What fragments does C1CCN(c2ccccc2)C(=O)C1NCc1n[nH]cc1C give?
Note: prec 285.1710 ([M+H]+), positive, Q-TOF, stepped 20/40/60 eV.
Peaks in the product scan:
mz,intensity
285.172,22
191.119,82
190.111,3
174.103,3
173.108,12
164.119,3
146.097,100
144.081,3
131.073,2
130.066,2
104.050,7
95.061,69
77.039,5
70.065,9
68.050,4
